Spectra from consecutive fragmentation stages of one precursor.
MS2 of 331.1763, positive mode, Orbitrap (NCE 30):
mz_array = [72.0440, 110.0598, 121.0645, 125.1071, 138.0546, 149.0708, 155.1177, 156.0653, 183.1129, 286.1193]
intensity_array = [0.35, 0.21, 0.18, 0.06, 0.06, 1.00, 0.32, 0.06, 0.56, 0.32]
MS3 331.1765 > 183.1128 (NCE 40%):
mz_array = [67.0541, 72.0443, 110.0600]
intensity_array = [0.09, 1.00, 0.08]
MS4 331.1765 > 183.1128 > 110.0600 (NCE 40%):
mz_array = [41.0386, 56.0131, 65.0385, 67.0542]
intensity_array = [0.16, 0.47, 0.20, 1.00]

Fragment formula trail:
C17H23N4O3+ -(C8H8N2O)-> C9H15N2O2+ -(C3H7NO)-> C6H8NO+
{"adduct": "[M+H]+", "formula": "C17H22N4O3", "smiles": "CN(C)C(=O)N1CCC(C(=O)N(C)c2nc3ccccc3o2)CC1"}
